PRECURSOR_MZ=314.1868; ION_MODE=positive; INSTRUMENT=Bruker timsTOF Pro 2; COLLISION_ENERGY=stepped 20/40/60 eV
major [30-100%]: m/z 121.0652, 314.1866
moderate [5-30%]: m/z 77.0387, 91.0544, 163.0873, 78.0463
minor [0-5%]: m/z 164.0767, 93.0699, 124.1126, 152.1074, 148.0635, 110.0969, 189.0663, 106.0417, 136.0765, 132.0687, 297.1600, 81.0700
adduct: [M+H]+
fragments: 163.0873 C9H11N2O+, 121.0652 C8H9O+, 91.0544 C7H7+, 78.0463 C6H6+, 77.0387 C6H5+
diagnostic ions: 121.0652 = methoxybenzyl; 91.0544 = benzyl/tropylium; 77.0387 = phenyl
formula: C18H23N3O2
groups: methoxy, secondary amine, benzene ring, piperidine, pyrrolidine
smiles: COc1ccc(Cc2noc(CC3CC4CCC(C3)N4)n2)cc1
